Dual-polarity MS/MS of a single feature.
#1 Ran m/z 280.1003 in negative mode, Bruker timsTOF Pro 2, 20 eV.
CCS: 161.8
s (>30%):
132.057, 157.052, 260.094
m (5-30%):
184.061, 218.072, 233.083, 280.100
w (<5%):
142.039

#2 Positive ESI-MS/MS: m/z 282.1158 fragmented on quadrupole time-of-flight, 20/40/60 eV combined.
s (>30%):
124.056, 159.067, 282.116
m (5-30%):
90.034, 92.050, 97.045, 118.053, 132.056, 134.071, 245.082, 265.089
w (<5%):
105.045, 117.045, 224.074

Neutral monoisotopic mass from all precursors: 281.1076 from 280.1003 as [M-H]-, 281.1085 from 282.1158 as [M+H]+.
1. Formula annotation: C15H12FN5
2. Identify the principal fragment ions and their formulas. from the [M+H]+ precursor, 265.089 C15H10FN4+, 245.082 C15H9N4+, 159.067 C8H7N4+, 124.056 C7H7FN+, 97.045 C6H6F+
3. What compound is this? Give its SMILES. NC1=Nc2nc3ccccc3n2C(c2ccccc2F)N1
